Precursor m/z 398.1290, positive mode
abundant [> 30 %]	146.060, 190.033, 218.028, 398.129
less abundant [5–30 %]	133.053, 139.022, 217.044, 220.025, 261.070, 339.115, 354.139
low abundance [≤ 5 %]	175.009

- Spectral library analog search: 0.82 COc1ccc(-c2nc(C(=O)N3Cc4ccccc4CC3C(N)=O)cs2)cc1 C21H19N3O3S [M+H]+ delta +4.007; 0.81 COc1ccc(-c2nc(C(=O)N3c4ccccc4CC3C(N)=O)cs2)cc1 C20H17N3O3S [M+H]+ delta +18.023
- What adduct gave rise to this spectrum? [M+H]+
- Which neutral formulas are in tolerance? C19H19N5O3S (+2.2 ppm), C11H23N7O5S2 (+3.8 ppm), C12H24N5O6PS (+8.1 ppm); 151 CHNOPSFCl formulas within 10 ppm
- What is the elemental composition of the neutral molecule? C19H19N5O3S
- Double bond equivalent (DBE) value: 13
- Name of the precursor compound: 4-[2-(4-methoxyphenyl)-1,3-thiazole-4-carbonyl]-1-(1-methyl-1H-pyrazol-4-yl)piperazin-2-one
- Annotation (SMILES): COc1ccc(-c2nc(C(=O)N3CCN(c4cnn(C)c4)C(=O)C3)cs2)cc1
- Which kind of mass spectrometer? Bruker timsTOF Pro 2
- CE: 20/40/60 eV combined
- Collision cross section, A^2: 197.2
